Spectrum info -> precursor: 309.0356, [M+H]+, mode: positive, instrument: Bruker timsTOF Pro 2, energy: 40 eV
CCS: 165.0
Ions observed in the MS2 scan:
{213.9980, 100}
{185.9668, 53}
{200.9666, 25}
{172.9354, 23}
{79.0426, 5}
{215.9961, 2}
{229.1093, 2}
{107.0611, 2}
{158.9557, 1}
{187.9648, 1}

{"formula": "C12H13BrN4O", "rdbe": "8", "groups": "amide; pyridine; pyrazole; aryl bromide", "smiles": "CCn1cc(Br)c(C(=O)N(C)c2cccnc2)n1"}
